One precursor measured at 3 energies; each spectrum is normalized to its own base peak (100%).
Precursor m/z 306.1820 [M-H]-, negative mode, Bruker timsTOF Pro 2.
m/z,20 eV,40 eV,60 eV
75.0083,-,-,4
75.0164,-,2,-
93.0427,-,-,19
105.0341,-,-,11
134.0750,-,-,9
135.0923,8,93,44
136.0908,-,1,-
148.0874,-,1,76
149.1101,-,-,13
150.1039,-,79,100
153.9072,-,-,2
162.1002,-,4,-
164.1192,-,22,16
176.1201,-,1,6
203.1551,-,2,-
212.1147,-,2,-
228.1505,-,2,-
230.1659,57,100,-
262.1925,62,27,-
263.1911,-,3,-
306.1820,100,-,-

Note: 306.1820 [C16H24N3O3-] is the top peak at low CE, replaced by 150.1039 [C8H12N3-] once the energy is high.
So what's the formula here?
C16H25N3O3
Resolved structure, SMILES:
COCC1(C(=O)O)CCCN(c2cc(C(C)(C)C)ncn2)C1
